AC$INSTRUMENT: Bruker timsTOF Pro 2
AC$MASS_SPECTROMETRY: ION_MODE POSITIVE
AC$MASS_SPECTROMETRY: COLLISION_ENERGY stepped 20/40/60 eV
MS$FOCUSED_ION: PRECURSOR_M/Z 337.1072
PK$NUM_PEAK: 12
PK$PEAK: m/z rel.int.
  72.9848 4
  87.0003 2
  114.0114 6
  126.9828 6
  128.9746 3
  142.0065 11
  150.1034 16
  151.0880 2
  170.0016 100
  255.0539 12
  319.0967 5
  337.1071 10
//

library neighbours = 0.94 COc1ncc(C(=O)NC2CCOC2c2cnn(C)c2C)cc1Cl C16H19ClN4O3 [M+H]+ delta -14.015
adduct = [M+H]+
candidate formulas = C14H22Cl2N2O3 (-2.5 ppm), C15H17ClN4O3 (+3.0 ppm), C20H17ClN2O (-9.0 ppm), C10H19F3N2O5S (+9.7 ppm); 94 CHNOPSFCl formulas within 10 ppm
formula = C15H17ClN4O3
fragments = 255.0539 C11H12ClN2O3+, 170.0016 C7H5ClNO2+, 150.1034 C8H12N3+
groups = amide, methoxy, pyridine, pyrazole, aryl chloride
smiles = C1(c2cnn(C)c2)OCCC1NC(=O)c1cnc(OC)c(Cl)c1
